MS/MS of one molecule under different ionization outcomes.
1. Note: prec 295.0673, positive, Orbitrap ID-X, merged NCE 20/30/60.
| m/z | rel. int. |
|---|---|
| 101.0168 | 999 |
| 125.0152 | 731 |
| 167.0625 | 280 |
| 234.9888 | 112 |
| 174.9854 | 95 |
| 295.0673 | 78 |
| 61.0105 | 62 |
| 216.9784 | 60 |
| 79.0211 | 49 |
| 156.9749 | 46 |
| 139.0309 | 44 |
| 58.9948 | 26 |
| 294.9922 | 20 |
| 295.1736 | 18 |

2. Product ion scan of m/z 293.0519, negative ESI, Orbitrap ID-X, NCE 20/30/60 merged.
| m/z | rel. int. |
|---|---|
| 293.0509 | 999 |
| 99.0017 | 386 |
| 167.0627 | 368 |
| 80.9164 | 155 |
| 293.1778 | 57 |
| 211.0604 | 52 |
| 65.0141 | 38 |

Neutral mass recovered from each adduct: 294.0600 from 295.0673 as [M+H]+, 294.0592 from 293.0519 as [M-H]-.
- Which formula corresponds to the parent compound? C14H15ClN2OS
- Major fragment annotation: from the [M-H]- precursor, 167.0627 C10H12Cl-; 99.0017 C3H3N2S-
- So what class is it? Benzene and substituted derivatives / Phenylacetamides
- Write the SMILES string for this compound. CC(C)C(C(=O)Nc1nccs1)c1ccc(Cl)cc1
- Exam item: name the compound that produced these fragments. 4-CMTB
